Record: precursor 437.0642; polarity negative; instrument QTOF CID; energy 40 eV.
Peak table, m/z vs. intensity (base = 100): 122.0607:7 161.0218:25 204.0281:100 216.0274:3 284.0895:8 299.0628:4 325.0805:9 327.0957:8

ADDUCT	[M+HCOO]-
NEUTRAL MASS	392.0654
PRECURSOR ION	C16H16F3N2O7S-
FRAGMENTS	327.0957 C15H14F3N2O3-, 325.0805 C15H12F3N2O3-, 284.0895 C14H13F3NO2-, 204.0281 C8H5F3NO2-, 161.0218 C7H4F3O-
FORMULA	C15H15F3N2O5S
RDBE	8
GROUPS	amide, phenol, benzene ring, trifluoromethyl
SMILES	NC(=O)C1CCS(=O)(=O)C12CN(C(=O)c1cc(O)cc(C(F)(F)F)c1)C2
NAME	2-[3-hydroxy-5-(trifluoromethyl)benzoyl]-5,5-dioxo-5lambda6-thia-2-azaspiro[3.4]octane-8-carboxamide
